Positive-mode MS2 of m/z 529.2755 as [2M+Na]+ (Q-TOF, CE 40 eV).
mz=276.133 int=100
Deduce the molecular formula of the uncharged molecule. C12H19N3O3
Looking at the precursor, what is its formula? C24H38N6NaO6+
For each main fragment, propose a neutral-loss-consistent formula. 276.133 C12H19N3NaO3+
